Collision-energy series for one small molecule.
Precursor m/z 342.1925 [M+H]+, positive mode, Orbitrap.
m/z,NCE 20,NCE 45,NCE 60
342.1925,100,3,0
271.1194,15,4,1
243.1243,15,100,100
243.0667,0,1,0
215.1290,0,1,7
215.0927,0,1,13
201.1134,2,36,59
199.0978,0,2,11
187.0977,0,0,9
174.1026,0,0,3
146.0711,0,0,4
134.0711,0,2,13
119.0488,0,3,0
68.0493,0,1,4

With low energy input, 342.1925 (C18H24N5O2+) is the prominent product ion; with high energy input, 243.1243 (C13H15N4O+) is.
Fragments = 271.1194 C14H15N4O2+; 243.1243 C13H15N4O+; 215.0927 C11H11N4O+; 201.1134 C11H13N4+; 199.0978 C11H11N4+
Formula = C18H23N5O2
Smiles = O=C(C1CN(c2nccn3nc(C4CC4)cc23)CCO1)N1CCCC1
